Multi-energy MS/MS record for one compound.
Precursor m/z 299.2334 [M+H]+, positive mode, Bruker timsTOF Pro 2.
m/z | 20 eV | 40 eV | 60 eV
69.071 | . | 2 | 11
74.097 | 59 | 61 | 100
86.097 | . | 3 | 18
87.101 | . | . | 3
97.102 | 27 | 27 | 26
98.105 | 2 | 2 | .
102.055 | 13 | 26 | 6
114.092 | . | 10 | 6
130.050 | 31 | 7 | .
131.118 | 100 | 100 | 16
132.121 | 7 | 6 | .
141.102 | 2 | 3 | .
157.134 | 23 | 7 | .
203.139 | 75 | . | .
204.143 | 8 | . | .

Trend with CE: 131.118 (C6H15N2O+) dominant early, 74.097 (C4H12N+) dominant late.
Question: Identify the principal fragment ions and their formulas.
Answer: 203.139 C9H19N2O3+, 157.134 C8H17N2O+, 131.118 C6H15N2O+, 130.050 C5H8NO3+, 102.055 C4H8NO2+, 97.102 C7H13+, 86.097 C5H12N+, 74.097 C4H12N+
Question: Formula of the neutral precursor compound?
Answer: C16H30N2O3
Question: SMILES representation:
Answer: CC(C)CNC(=O)CNC(=O)C(C)OC1CCCC(C)C1
